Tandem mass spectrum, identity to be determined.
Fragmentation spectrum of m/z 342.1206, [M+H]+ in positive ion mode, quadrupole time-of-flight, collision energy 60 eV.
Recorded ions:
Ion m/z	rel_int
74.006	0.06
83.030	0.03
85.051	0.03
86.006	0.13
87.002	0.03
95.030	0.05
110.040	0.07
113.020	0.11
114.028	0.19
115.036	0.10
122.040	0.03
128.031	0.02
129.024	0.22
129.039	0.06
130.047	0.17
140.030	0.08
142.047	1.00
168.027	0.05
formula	C14H17F2N5OS
groups	amide, thioether, benzene ring, aryl fluoride
smiles	C(SCC(=O)Nc1ccc(F)c(F)c1)c1nnnn1CCCC
